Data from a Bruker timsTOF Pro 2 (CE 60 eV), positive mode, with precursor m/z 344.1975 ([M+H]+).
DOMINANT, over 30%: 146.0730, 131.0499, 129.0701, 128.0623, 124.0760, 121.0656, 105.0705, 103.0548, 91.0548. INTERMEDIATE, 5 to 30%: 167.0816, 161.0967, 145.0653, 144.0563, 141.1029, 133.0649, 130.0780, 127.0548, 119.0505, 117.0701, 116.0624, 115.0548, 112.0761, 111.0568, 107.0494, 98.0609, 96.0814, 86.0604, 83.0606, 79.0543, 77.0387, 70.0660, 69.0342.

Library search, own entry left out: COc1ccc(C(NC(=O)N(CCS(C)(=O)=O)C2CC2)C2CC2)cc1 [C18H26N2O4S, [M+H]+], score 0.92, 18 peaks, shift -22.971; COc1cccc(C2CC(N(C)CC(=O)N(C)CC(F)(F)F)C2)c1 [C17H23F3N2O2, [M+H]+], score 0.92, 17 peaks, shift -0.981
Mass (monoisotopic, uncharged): 343.1896
Candidate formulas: C19H25N3O3 (+1.8 ppm), C17H27F2N3S (+2.5 ppm), C19H28ClF2N (+7.0 ppm), C12H30N3O6P (+8.7 ppm); 40 CHNOPSFCl formulas within 10 ppm
Candidate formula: C19H25N3O3
Assigned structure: COc1cccc(C2CC2CNC(=O)N2CC(N3CCCC3=O)C2)c1
